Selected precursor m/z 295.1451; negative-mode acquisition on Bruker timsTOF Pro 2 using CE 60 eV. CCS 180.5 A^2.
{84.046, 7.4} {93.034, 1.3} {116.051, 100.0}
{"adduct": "[M-H]-", "neutral_mass": "296.1525", "candidate_formulas": "C18H20N2O2 (-0.3 ppm), C13H23F3N2S (-3.5 ppm), C8H21FN8OS (-6.5 ppm); 25 CHNOPSFCl formulas within 10 ppm", "formula": "C18H20N2O2", "fragments": "116.051 C8H6N-; 84.046 C4H6NO-", "groups": "amide; benzene ring; piperidine; alkyne", "smiles": "C1(C(=O)Nc2cccc(C#C)c2)CCN(C(=O)C2CC2)CC1"}
